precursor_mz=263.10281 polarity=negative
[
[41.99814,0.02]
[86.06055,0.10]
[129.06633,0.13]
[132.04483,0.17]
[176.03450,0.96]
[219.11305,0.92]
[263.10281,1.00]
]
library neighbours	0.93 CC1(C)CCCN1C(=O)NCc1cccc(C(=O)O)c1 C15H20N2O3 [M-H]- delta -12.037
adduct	[M-H]-
candidate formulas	C8H16F4N2O3 (+1.4 ppm), C11H18F2N2OS (-2.7 ppm), C13H19ClF2O (+3.2 ppm), C13H16N2O4 (-3.5 ppm), C12H19F2O2P (+3.8 ppm); 8 CHNOPSFCl formulas within 5 ppm
formula	C13H16N2O4
fragments	219.11305 C12H15N2O2-, 176.03450 C9H6NO3-, 132.04483 C8H6NO-
rdbe	7
groups	carboxylic acid; urea; benzene ring; morpholine
smiles	O=C(O)c1cccc(CNC(=O)N2CCOCC2)c1
instrument	Orbitrap ID-X
collision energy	NCE 20
